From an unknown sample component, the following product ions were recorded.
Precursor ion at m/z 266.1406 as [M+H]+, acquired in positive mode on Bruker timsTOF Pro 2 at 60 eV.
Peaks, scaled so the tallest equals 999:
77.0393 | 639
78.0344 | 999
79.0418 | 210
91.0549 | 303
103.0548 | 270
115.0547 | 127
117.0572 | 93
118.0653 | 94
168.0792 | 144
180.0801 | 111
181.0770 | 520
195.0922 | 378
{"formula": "C15H15N5", "smiles": "c1ccc(NCc2cccc(Cn3cncn3)c2)nc1"}
